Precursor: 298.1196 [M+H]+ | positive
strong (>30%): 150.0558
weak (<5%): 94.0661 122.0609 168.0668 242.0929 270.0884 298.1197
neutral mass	297.1113
candidate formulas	C14H20NO4P (-2.3 ppm), C16H15N3O3 (+3.3 ppm), C13H16F5NO (-9.7 ppm); 31 CHNOPSFCl formulas within 10 ppm
formula	C16H15N3O3
smiles	o1nc(-c2cccc(OC)c2)nc1-c1coc(C2CCC2)n1
instrument	Bruker timsTOF Pro 2
collision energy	20 eV
ccs	172.4
